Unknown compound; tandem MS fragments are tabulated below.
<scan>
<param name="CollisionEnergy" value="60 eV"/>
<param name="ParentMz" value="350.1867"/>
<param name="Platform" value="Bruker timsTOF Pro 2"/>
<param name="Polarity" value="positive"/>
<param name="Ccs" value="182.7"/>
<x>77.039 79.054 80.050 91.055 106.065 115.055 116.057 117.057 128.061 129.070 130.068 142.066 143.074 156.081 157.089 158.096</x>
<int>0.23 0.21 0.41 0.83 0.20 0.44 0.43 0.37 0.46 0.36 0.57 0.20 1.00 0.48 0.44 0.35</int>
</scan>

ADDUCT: [M+H]+
NEUTRAL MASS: 349.1790
PRECURSOR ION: C21H24N3O2+
FRAGMENTS: 157.089 C11H11N+, 156.081 C11H10N+, 143.074 C10H9N+, 129.070 C10H9+, 128.061 C10H8+, 117.057 C8H7N+, 115.055 C9H7+, 91.055 C7H7+
DIAGNOSTIC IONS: 91.055 = benzyl/tropylium; 77.039 = phenyl
FORMULA: C21H23N3O2
RDBE: 12
GROUPS: amide; aniline nitrogen; benzene ring
SMILES: CC(=O)Nc1cc(C(=O)NCc2cccc(N3CC=CC3)c2)ccc1C
